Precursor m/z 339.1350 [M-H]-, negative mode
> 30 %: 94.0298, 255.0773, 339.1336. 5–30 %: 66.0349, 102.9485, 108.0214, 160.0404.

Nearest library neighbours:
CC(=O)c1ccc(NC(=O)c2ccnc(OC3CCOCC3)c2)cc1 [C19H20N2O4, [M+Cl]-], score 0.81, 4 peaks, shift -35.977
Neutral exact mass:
340.1423
Formula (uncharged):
C19H20N2O4
Which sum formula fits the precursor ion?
C19H19N2O4-
Q: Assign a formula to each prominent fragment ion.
255.0773 C14H11N2O3-; 160.0404 C9H6NO2-; 66.0349 C4H4N-
Annotation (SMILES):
COc1ccc(OCC(=O)Nc2ccc(N3CCCC3=O)cc2)cc1
Which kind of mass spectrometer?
Orbitrap ID-X, MSn scans merged into one pseudo-MS2
Energy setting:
merged NCE 20/40/45/60
